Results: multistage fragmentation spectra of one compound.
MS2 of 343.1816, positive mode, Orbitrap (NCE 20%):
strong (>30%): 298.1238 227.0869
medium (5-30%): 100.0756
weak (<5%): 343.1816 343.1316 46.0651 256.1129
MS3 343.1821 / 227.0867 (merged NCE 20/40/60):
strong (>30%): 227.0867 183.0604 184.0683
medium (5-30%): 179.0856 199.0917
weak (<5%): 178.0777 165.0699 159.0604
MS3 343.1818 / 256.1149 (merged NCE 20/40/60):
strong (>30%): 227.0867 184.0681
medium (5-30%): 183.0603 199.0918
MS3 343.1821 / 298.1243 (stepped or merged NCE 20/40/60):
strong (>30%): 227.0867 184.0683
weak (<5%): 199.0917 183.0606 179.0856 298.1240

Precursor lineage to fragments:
C20H24FN2O2+, minus C5H12N2O gives C15H12FO+
C20H24FN2O2+, minus C4H9NO gives C16H15FNO+
C20H24FN2O2+, minus C2H7N gives C18H17FNO2+
- Precursor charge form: [M+H]+
- What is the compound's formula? C20H23FN2O2
- Can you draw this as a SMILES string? Cc1ccc(-c2ccc(C(=O)NCCC(=O)N(C)C)c(F)c2)cc1C
